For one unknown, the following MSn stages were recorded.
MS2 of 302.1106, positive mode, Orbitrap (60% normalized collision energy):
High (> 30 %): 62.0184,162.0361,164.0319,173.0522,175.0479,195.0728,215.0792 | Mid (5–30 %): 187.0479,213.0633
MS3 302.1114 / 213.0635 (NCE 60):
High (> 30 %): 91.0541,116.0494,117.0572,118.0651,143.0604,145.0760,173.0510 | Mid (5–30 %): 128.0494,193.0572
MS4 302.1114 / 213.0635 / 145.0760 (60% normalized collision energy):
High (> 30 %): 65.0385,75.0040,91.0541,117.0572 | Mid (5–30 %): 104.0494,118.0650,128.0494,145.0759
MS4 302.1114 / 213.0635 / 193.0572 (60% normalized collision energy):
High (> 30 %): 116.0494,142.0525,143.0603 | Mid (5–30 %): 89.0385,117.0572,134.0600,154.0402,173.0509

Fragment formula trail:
C13H15F3N3O2+, minus C3H7NO2 gives C10H8F3N2+, minus FH gives C10H7F2N2+
How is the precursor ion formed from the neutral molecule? [M+H]+. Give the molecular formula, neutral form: C13H14F3N3O2. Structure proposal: O=C1OCCN1C1CCN(c2cccc(C(F)(F)F)n2)C1.
